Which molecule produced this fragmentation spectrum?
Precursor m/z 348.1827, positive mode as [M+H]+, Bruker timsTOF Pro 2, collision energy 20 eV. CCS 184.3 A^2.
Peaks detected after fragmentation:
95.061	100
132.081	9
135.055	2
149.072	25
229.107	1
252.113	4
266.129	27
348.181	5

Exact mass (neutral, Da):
347.1746
Proposed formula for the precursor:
C20H22N5O+
What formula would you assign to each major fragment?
266.129 C16H16N3O+, 252.113 C15H14N3O+, 149.072 C8H9N2O+, 95.061 C5H7N2+
Deduce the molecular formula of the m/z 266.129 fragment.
C16H16N3O+
Single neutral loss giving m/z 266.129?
C4H6N2
Predicted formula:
C20H21N5O
What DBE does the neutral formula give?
13
Key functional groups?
amide, aniline nitrogen, benzene ring, pyridine, pyrazole
Annotation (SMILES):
CN(Cc1cnn(C)c1)c1ncccc1C(=O)N1CCc2ccccc21
What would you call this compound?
3-(2,3-dihydro-1H-indole-1-carbonyl)-N-methyl-N-[(1-methyl-1H-pyrazol-4-yl)methyl]pyridin-2-amine
